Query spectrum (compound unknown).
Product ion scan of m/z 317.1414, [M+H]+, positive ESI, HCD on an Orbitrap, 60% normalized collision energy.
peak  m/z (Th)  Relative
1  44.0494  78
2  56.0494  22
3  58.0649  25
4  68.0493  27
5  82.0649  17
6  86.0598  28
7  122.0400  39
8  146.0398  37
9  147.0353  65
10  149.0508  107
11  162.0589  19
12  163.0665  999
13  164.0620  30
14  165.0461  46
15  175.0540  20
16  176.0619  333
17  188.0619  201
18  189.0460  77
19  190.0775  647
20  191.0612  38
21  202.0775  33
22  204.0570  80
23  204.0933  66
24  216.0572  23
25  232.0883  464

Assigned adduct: [M+H]+. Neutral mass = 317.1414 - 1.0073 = 316.1341 Da.
21 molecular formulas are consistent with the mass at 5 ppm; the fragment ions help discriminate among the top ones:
C17H21N2O2P +0.2 ppm, 56%
C16H17FN4O2 +1.8 ppm, 99%
C14H22FN2O3P -3.4 ppm, 60%
C11H18ClFN8 +4.5 ppm, 58%
Most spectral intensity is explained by C16H17FN4O2; it sits at +1.8 ppm with RDBE 10.
Reading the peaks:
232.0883 C12H11FN3O+, loss of C4H7NO
190.0775 C10H9FN3+, loss of C6H9NO2
188.0619 C10H7FN3+, loss of C6H11NO2
176.0619 C9H7FN3+, loss of C7H11NO2
149.0508 C8H6FN2+, loss of C8H12N2O2
Fragment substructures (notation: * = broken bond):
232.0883 *C1CN(c2ncnc3ccc(F)cc23)CCO1
149.0508 *c1ncnc2ccc(F)cc12
In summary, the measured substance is O=C(NC1CC1)C1CN(c2ncnc3ccc(F)cc23)CCO1, of composition C16H17FN4O2.
